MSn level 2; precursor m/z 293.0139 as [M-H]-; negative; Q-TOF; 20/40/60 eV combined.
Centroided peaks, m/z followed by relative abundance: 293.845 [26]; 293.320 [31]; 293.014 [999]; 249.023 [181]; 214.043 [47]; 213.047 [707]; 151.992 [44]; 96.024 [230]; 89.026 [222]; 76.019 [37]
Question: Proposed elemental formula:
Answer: C13H8ClFN2O3
Question: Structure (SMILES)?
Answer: O=C(O)c1cc(Cl)cc(NC(=O)c2cncc(F)c2)c1
